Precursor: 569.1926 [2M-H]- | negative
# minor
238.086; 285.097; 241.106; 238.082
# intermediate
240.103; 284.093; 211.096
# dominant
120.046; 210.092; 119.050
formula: C16H15NO4
fragments: 210.092 C14H12NO-; 120.046 C7H6NO-; 119.050 C8H7O-
groups: carboxylic acid, amide, methoxy, benzene ring
smiles: COc1ccc(CNC(=O)c2ccccc2)cc1C(=O)O
instrument: Bruker timsTOF Pro 2
collision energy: 40 eV
ccs: 225.8
